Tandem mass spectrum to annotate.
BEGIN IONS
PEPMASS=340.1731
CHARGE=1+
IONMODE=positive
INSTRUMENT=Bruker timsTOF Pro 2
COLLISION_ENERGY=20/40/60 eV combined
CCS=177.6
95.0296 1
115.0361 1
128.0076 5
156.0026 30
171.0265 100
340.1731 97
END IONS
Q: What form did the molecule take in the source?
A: [M+H]+
Q: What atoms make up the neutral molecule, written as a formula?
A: C18H23F2NO3
Q: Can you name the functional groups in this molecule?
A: amide, alcohol, methoxy, benzene ring, piperidine, aryl fluoride
Q: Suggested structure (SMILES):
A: COc1c(F)ccc(F)c1C(=O)N1CCC2(CCC(O)CC2)CC1
